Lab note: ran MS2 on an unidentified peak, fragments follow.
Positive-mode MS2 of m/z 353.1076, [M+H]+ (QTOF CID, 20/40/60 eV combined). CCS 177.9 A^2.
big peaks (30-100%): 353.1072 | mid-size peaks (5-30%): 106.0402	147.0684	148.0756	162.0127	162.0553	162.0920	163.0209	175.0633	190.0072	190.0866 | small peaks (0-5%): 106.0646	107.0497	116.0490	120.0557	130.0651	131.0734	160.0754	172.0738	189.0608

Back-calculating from [M+H]+, 353.1076 - 1.0073 yields a neutral mass of 352.1003 Da.
For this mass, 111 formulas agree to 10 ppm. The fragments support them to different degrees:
C15H17FN4O3S -0.6 ppm, 100%
C10H18ClFN8OS +1.8 ppm, 100%
C16H21N2O3PS -2.1 ppm, 100%
C17H21ClN2O2S -2.6 ppm, 100%
C18H16N4O2S +2.6 ppm, 100%
Tied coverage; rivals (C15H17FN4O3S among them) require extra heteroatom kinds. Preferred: C18H16N4O2S, +2.6 ppm, RDBE 13.
With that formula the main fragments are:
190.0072 C8H4N3OS+, loss of C10H13NO
162.0920 C10H12NO+, loss of C8H5N3OS
162.0553 C9H8NO2+, loss of C9H9N3S
162.0127 C7H4N3S+, loss of C11H13NO2
148.0756 C9H10NO+, loss of C9H7N3OS
Give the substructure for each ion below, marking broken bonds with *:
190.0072 *C(=O)c1cnc(-c2ncccn2)s1
162.0920 *N1CCCc2cccc(OC)c21
162.0127 *c1cnc(-c2ncccn2)s1
148.0756 *Oc1cccc2c1N(*)CCC2
Final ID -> COc1cccc2c1N(C(=O)c1cnc(-c3ncccn3)s1)CCC2 | C18H16N4O2S
